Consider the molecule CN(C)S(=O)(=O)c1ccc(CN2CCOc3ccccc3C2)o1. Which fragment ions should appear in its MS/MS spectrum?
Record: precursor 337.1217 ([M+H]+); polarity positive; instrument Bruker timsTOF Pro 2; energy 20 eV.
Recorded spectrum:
TALL (>30%):
124.076 [C7H10NO+]
MEDIUM (5-30%):
125.006 188.038 [C7H10NO3S+] 228.103 [C14H14NO2+] 264.051 337.122 [C16H21N2O4S+]
SHORT (<5%):
148.076 [C9H10NO+] 218.118 266.048 [C12H12NO4S+]
CCS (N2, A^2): 177.2
